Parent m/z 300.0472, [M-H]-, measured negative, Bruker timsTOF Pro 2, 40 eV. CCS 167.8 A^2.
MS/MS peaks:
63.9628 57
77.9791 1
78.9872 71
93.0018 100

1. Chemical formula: C13H16ClNO3S
2. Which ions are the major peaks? 93.0018 C2H5O2S-; 78.9872 CH3O2S-; 63.9628 O2S-
3. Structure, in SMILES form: CS(=O)(=O)CCNC(=O)C1(c2cccc(Cl)c2)CC1
